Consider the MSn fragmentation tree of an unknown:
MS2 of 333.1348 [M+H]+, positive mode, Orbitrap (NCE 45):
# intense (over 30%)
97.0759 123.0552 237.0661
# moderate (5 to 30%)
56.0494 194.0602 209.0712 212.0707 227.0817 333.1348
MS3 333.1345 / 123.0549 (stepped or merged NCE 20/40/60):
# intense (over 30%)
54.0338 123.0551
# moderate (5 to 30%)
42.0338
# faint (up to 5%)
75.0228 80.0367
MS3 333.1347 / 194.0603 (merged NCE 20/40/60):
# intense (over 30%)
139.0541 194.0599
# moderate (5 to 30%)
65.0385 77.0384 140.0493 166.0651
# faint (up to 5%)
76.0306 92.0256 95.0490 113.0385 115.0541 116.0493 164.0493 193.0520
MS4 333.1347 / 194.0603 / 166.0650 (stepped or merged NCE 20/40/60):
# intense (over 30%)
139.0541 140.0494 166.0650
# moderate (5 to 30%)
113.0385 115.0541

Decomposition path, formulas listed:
C19H17N4O2+, minus C13H10N2O gives C6H7N2O+
C19H17N4O2+, minus C6H9N3O gives C13H8NO+, minus CO gives C12H8N+
{"formula": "C19H16N4O2", "smiles": "Cc1cc(C(=O)Nc2cccc(-c3nc4ccccc4o3)c2)n(C)n1"}
